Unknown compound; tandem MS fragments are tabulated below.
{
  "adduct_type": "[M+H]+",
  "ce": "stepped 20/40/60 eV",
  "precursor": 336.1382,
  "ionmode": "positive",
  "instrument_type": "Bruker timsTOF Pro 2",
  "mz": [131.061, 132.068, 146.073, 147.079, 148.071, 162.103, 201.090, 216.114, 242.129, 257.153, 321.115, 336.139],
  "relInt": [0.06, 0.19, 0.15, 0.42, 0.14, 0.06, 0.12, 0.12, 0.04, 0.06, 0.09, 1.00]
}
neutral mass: 335.1304
formula: C16H21N3O3S
rdbe: 8
smiles: CN(C)c1ccc(-c2noc(CC3(CS(C)(=O)=O)CC3)n2)cc1
